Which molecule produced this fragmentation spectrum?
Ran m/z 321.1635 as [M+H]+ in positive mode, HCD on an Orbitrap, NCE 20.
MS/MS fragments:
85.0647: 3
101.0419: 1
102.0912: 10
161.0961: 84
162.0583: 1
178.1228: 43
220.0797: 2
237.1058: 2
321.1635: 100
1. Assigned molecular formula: C17H24N2O2S
2. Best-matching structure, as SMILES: CC(C)(C)c1ccc(C(=O)NC(=S)NCC2CCCO2)cc1
3. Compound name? 4-tert-butyl-N-{[(tetrahydro-2-furanylmethyl)amino]carbonothioyl}benzamide
